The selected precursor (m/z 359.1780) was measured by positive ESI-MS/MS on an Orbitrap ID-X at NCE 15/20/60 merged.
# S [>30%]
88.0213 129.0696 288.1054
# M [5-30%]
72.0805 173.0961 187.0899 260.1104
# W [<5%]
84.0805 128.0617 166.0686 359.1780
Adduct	[M+H]+
Formula	C20H26N2O2S
Groups	amide; thioether; benzene ring; pyrrolidine
Smiles	O=C(C1CSCN1C(=O)CC1CCc2ccccc2C1)N1CCCC1
